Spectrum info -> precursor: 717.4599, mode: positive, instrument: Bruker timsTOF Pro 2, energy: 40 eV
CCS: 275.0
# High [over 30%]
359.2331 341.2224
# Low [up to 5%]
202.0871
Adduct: [2M+H]+
Neutral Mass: 358.2256
Formula: C21H30N2O3
Precursor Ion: C42H61N4O6+
Fragments: 359.2331 C21H31N2O3+; 341.2224 C21H29N2O2+; 202.0871 C12H12NO2+
Smiles: O=C(NCC1(CCO)CCCCC1)c1cccc(CN2CCCC2=O)c1
Name: N-{[1-(2-hydroxyethyl)cyclohexyl]methyl}-3-[(2-oxopyrrolidin-1-yl)methyl]benzamide
